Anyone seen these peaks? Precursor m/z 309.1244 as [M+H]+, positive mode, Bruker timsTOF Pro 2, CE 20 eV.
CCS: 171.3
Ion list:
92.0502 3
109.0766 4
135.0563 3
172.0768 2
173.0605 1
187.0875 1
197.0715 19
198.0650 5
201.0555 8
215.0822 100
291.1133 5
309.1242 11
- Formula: C18H16N2O3
- SMILES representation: c1(COc2ccccc2)ccoc1C(=O)NCc1ccccn1
